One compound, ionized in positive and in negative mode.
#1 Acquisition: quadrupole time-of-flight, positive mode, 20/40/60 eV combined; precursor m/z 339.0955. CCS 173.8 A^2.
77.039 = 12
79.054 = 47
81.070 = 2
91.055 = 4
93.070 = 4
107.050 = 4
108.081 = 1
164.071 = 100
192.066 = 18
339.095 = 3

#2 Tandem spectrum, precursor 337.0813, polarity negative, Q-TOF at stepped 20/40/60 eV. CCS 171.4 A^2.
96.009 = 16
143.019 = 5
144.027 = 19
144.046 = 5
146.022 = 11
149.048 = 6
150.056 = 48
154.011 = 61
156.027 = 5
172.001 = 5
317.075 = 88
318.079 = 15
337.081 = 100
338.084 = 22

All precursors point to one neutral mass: 338.0882 from 339.0955 as [M+H]+, 338.0886 from 337.0813 as [M-H]-.
{"formula": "C16H13F3N2O3", "fragments": "from the [M+H]+ precursor, 192.066 C10H10NO3+; 93.070 C7H9+; 91.055 C7H7+; 79.054 C6H7+; 77.039 C6H5+", "smiles": "O=C(CN1C(=O)C2CC=CCC2C1=O)Nc1ccc(F)c(F)c1F"}
